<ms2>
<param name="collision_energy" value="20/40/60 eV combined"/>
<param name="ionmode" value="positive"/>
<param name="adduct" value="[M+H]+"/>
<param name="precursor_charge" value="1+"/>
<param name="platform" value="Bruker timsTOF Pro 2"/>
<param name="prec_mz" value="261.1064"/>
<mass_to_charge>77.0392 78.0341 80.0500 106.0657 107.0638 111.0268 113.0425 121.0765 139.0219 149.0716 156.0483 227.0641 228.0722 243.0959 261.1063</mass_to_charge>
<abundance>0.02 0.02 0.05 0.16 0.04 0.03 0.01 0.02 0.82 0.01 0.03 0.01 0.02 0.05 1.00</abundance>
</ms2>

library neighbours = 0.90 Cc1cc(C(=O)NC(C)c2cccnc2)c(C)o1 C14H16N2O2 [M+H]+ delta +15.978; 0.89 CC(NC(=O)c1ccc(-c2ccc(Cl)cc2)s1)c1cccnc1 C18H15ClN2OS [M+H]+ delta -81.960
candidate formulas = C9H19F2O4P (+0.9 ppm), C6H18ClFN6S (+1.9 ppm), C14H16N2OS (+3.0 ppm), C8H19Cl2FN4 (+7.9 ppm), C9H16F4N2S (+8.0 ppm); 25 CHNOPSFCl formulas within 10 ppm
formula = C14H16N2OS
fragments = 243.0959 C14H15N2S+; 139.0219 C7H7OS+; 106.0657 C7H8N+; 80.0500 C5H6N+
smiles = Cc1cc(C(=O)NC(C)c2cccnc2)sc1C
